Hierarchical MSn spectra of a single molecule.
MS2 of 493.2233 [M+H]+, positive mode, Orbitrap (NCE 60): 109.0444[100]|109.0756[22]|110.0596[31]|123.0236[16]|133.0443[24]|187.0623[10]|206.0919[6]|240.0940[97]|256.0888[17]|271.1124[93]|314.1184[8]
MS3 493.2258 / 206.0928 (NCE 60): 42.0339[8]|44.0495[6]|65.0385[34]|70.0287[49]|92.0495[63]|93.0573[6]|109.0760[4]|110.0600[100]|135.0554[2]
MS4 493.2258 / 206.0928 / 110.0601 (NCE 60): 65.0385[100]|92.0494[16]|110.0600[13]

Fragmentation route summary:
C27H30FN4O4+, minus C17H18FNO2 gives C10H12N3O2+
1. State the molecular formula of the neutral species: C27H29FN4O4
2. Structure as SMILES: O=C(NC(C)C(=O)NCc1ccccn1)N1CCc2cc(OC)c(OC)cc2C1c1ccc(F)cc1
